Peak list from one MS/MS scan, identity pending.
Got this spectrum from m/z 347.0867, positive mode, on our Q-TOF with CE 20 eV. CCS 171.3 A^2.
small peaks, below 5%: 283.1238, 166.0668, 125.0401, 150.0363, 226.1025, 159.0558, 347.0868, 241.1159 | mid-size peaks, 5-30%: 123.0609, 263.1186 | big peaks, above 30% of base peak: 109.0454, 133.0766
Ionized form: [M+H]+
Formula: C17H15FN2O3S
Which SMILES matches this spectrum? Cc1cccc(-c2noc(CS(=O)(=O)Cc3ccc(F)cc3)n2)c1
Title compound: 5-{[(4-fluorophenyl)methanesulfonyl]methyl}-3-(3-methylphenyl)-1,2,4-oxadiazole
